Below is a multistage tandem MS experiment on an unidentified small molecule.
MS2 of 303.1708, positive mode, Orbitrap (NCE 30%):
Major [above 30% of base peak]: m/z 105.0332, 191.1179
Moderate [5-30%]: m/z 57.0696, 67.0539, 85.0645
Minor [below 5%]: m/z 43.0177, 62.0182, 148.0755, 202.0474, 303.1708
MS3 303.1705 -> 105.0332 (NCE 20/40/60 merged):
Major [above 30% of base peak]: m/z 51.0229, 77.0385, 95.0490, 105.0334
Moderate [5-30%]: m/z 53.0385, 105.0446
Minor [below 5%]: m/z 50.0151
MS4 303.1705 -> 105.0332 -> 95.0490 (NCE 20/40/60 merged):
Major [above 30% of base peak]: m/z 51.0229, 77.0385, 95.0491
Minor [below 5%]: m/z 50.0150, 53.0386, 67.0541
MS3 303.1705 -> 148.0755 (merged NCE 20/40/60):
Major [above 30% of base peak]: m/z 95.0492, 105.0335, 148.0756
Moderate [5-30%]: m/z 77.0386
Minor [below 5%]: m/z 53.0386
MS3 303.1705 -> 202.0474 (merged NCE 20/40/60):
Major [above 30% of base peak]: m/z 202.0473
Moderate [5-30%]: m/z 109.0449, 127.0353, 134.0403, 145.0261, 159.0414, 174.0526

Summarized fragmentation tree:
C17H23N2O3+ -(C10H18N2O2)-> C7H5O+
C17H23N2O3+ -(C8H13NO2)-> C9H10NO+
Determine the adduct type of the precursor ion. [M+H]+. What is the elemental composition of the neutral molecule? C17H22N2O3. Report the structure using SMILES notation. O=C(c1ccccc1)N1CCN(C(=O)C2CCOCC2)CC1.
